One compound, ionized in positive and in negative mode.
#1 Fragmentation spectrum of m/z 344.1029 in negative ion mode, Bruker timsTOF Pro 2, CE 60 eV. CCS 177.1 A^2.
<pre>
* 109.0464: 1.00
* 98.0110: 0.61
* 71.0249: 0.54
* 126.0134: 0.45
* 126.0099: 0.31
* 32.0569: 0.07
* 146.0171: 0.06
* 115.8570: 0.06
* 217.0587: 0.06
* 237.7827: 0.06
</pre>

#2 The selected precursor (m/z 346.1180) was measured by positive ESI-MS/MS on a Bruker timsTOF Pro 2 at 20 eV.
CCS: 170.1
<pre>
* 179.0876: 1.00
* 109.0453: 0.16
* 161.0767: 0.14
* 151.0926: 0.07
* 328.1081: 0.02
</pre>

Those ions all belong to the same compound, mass 345.1102 from 344.1029 as [M-H]-, 345.1107 from 346.1180 as [M+H]+.
- So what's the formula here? C15H15F4N3O2
- What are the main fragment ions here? from the [M-H]- precursor, 146.0171 C4H2F2N3O-; 126.0099 C4HFN3O-; 109.0464 C7H6F-; 71.0249 C2H3N2O-
- Inferred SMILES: CC(CC(=O)NCc1nc(C(F)(F)F)no1)Cc1cccc(F)c1
- What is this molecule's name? 4-(3-fluorophenyl)-3-methyl-N-{[3-(trifluoromethyl)-1,2,4-oxadiazol-5-yl]methyl}butanamide
